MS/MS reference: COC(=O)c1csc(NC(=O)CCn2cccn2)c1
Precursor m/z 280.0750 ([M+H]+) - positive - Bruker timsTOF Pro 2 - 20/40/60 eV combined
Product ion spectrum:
Tall (> 30 %): 69.0448 [C3H5N2+], 123.0557 [C6H7N2O+], 158.0278 [C6H8NO2S+], 212.0384 [C9H10NO3S+]
Medium (5–30 %): 81.0572, 99.0137 [C4H5NS+], 123.9855 [C5H2NOS+], 126.0013 [C5H4NOS+], 180.0121 [C8H6NO2S+], 194.0277 [C9H8NO2S+], 214.0366, 280.0765 [C12H14N3O3S+]
Collision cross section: 166.0
